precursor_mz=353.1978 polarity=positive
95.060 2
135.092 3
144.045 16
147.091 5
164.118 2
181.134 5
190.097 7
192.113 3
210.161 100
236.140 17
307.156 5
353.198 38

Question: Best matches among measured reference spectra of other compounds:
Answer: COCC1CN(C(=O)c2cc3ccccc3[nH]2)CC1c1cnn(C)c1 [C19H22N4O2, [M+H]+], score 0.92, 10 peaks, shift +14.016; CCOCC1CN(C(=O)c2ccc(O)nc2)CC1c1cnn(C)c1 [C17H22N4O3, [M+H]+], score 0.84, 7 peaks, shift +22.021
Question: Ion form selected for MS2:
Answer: [M+H]+
Question: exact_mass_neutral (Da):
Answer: 352.1899
Question: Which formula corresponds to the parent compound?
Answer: C20H24N4O2
Question: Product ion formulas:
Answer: 236.140 C12H18N3O2+, 210.161 C11H20N3O+, 190.097 C10H12N3O+, 181.134 C10H17N2O+, 144.045 C9H6NO+
Question: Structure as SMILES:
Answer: CCOCC1CN(C(=O)c2cc3ccccc3[nH]2)CC1c1cnn(C)c1
Question: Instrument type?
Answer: Bruker timsTOF Pro 2
Question: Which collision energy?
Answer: 20 eV
Question: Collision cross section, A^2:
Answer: 191.8
